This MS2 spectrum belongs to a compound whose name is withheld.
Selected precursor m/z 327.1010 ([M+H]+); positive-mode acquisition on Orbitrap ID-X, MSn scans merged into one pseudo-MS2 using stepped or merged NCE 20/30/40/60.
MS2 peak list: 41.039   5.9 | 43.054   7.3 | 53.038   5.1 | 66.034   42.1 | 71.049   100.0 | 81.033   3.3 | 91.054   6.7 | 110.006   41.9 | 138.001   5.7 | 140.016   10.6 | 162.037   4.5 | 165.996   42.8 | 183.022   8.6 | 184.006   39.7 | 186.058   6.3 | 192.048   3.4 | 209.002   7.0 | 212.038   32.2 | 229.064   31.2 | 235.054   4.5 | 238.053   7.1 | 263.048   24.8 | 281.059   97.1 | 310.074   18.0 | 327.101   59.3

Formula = C14H18N2O5S
Groups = ester; amide; thiophene
Smiles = CCOC(=O)c1sc(NC(=O)C2CCCO2)c(C(N)=O)c1C
